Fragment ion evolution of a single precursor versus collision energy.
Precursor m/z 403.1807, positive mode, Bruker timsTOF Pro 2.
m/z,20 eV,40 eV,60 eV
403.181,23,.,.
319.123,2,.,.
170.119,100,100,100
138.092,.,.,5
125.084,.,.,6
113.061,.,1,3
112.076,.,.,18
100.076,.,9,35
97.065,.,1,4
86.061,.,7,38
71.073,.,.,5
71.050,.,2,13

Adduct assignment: [M+H]+. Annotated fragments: 170.119 C9H16NO2+, 112.076 C6H10NO+, 100.076 C5H10NO+, 86.061 C4H8NO+, 71.050 C4H7O+. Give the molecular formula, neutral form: C20H26N4O3S. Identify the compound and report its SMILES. Cc1ccc(CNC(=O)c2nnc(CN3CCOC4(CCCOC4)C3)s2)cc1.
